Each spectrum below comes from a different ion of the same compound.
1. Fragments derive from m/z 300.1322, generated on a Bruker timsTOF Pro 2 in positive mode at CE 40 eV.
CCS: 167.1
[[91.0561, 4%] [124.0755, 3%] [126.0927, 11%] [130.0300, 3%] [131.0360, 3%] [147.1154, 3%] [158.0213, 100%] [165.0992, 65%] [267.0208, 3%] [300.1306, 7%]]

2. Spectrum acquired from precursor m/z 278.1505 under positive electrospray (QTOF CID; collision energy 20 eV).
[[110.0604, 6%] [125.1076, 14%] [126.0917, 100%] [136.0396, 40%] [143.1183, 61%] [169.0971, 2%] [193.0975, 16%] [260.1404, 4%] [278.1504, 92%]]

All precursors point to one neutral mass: 277.1430 from 300.1322 as [M+Na]+; 277.1432 from 278.1505 as [M+H]+.
Formula: C14H19N3O3
Fragments: from the [M+H]+ precursor, 193.0975 C10H13N2O2+; 143.1183 C7H15N2O+; 136.0396 C7H6NO2+; 126.0917 C7H12NO+; 125.1076 C7H13N2+
Smiles: Cc1ccc(C(=O)NC(C)CN2CCCC2=O)c(=O)[nH]1
